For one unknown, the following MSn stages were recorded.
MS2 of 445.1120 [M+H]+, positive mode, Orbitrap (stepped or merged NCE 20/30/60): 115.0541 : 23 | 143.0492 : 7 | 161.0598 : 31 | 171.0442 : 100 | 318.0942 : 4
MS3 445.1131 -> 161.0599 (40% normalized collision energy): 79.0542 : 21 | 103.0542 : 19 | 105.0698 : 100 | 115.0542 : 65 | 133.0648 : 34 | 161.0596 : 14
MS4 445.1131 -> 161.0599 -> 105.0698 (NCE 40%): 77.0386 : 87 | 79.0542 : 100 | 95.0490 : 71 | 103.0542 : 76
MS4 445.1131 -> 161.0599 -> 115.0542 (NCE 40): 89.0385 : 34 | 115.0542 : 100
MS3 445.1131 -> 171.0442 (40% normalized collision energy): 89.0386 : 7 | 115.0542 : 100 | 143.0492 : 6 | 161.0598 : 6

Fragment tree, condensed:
C23H20ClF2N2O3+ -(C12H13ClF2N2O)-> C11H7O2+
Elemental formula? C23H19ClF2N2O3. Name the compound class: Benzenoids > Benzene and substituted derivatives > Benzoyl derivatives. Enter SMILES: O=C(Nc1ccc(Cl)cc1)C1CN(C(=O)c2cccc(-c3ccco3)c2)CC(F)(F)C1.
